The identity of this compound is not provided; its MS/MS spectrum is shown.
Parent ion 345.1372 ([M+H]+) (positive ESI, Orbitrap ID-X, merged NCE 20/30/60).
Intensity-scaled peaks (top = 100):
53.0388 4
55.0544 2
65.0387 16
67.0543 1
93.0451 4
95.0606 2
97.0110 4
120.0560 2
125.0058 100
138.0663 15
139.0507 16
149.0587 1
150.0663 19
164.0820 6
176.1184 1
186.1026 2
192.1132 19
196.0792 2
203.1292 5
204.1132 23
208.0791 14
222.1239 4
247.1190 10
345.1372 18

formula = C17H20N4O2S
groups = amide; thiophene
smiles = Cc1ccc(C(=O)NC(C)C2CN(C(=O)c3ccc(C)s3)C2)nn1
